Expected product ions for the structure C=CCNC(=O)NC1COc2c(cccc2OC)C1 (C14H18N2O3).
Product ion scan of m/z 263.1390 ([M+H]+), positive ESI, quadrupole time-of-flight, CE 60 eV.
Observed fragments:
103.055 999 C8H7+
77.039 778 C6H5+
91.055 278 C7H7+
94.042 277 C6H6O+
122.037 188 C7H6O2+
79.055 155 C6H7+
147.045 85 C9H7O2+
102.047 52 C8H6+
105.071 47 C8H9+
131.050 44 C9H7O+
105.034 39 C7H5O+
107.050 32 C7H7O+
CCS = 155.4
